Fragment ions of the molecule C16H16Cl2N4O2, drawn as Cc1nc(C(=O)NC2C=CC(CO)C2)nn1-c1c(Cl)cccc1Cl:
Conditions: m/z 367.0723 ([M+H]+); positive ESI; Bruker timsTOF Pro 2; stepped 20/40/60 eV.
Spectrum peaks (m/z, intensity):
# mz, Int.
77.039, 11
79.054, 18
132.961, 12
144.961, 7
172.967, 7
184.967, 40
212.962, 5
253.989, 94
271.016, 100
367.073, 3
CCS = 182.2
